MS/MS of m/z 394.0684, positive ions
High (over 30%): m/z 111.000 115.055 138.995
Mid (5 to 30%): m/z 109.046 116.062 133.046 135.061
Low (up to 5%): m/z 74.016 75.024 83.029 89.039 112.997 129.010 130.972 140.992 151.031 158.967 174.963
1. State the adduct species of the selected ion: [M+H]+
2. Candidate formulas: C19H17ClFNO3S (+2.4 ppm), C13H16FN3O8S (-7.9 ppm), C19H14ClF2NO4 (+8.1 ppm); 190 CHNOPSFCl formulas within 10 ppm
3. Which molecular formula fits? C19H17ClFNO3S
4. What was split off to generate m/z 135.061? C10H10ClNO3S
5. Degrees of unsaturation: 11
6. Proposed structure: O=C(NC1CC1c1ccc(F)cc1)C1(S(=O)(=O)c2ccc(Cl)cc2)CC1
7. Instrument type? Bruker timsTOF Pro 2
8. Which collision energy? 60 eV
9. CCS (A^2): 192.5
